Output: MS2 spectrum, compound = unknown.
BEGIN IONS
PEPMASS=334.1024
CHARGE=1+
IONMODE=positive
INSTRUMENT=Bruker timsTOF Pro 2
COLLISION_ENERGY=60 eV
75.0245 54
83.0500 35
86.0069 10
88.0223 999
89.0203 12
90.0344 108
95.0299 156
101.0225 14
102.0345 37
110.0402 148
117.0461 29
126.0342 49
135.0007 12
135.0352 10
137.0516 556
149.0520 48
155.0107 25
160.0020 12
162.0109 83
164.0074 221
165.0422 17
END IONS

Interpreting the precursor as [M+H]+ gives M = 334.1024 - 1.0073, i.e. 333.0951 Da.
There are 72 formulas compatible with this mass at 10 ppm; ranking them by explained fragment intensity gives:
C16H16FN3O2S +1.2 ppm, 99%
C13H17F2N3O3S -2.2 ppm, 97%
C14H21FNO3PS -3.8 ppm, 97%
Tie-break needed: C16H16FN3O2S = C13H17F2N3O3S on fragment coverage. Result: C16H16FN3O2S (+1.2 ppm, RDBE 10).
Reading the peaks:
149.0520 C8H6FN2+, loss of C8H11NO2S
137.0516 C7H6FN2+, loss of C9H11NO2S
95.0299 C6H4F+, loss of C10H13N3O2S
88.0223 C3H6NS+, loss of C13H11FN2O2
83.0500 C5H7O+, loss of C11H10FN3OS
Structural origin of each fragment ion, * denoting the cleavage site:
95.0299 *c1ccccc1F
88.0223 *C1CSCN1*
83.0500 *C(=O)C1CCC1
Conclusion: 5-(3-cyclobutanecarbonyl-1,3-thiazolidin-4-yl)-3-(2-fluorophenyl)-1,2,4-oxadiazole, C16H16FN3O2S, O=C(C1CCC1)N1CSCC1c1nc(-c2ccccc2F)no1.
